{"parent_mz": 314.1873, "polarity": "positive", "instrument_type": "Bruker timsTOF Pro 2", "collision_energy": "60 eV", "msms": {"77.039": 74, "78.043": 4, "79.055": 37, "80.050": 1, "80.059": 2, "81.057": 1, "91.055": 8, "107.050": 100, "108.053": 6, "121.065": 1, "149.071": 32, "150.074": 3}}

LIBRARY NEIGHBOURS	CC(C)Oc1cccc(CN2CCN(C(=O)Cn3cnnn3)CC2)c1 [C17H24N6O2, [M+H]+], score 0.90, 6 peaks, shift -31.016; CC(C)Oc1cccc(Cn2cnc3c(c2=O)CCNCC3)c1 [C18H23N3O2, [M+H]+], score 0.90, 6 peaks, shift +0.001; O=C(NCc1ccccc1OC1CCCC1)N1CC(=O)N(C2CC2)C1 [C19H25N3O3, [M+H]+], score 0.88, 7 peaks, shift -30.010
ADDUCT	[M+H]+
FORMULA	C18H23N3O2
SMILES	CC(C)Oc1ccccc1CNC(=O)c1cc(C2CC2)n(C)n1
